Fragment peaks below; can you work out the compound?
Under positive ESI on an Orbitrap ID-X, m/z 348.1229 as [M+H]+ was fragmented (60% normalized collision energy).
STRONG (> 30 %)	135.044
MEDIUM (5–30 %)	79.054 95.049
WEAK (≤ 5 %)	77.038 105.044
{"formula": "C21H17NO4", "smiles": "COc1ccccc1C(=O)Nc1ccc2c(c1)COc1ccccc1O2", "name": "N-(11H-dibenzo[b,e][1,4]dioxepin-2-yl)-2-methoxybenzamide"}
